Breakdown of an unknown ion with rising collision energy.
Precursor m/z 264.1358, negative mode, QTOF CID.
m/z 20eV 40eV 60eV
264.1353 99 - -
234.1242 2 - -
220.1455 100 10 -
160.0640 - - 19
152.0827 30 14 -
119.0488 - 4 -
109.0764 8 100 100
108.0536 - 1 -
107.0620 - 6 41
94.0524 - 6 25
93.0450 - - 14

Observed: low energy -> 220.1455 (C12H18N3O-) base peak; high energy -> 109.0764 (C6H9N2-) base peak.
{"adduct": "[M-H]-", "fragments": "220.1455 C12H18N3O-; 160.0640 C9H8N2O-; 152.0827 C7H10N3O-; 109.0764 C6H9N2-; 107.0620 C6H7N2-; 93.0450 C5H5N2-", "formula": "C13H19N3O3", "smiles": "Cc1nn(C)c(C)c1C(=O)N1CCC(C)(C(=O)O)C1"}
